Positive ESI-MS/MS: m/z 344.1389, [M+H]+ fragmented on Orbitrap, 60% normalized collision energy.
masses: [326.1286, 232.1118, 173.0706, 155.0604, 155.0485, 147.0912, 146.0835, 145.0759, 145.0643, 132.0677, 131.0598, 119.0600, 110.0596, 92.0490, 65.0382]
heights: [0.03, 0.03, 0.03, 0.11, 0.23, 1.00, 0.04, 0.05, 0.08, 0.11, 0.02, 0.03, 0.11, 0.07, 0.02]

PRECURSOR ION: C21H18N3O2+
FORMULA: C21H17N3O2
RDBE: 15
SMILES: Cc1nc2cccc(C)n2c(=O)c1NC(=O)c1ccc2ccccc2c1
